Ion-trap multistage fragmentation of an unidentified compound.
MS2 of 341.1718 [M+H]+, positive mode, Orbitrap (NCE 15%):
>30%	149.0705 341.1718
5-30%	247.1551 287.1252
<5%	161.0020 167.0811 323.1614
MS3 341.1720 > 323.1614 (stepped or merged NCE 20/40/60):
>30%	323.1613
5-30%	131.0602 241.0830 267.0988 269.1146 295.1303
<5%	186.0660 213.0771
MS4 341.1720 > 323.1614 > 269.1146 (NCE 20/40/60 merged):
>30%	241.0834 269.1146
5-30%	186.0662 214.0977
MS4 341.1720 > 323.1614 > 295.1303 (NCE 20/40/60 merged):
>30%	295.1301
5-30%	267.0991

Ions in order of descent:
C17H21N6O2+ -(H2O)-> C17H19N6O+ -(C4H6)-> C13H13N6O+
C17H21N6O2+ -(H2O)-> C17H19N6O+ -(C2H4)-> C15H15N6O+
What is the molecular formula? C17H20N6O2. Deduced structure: CCn1c(C)cc2[nH]nc(NC(=O)c3ccnn3C3CCC3)c2c1=O.
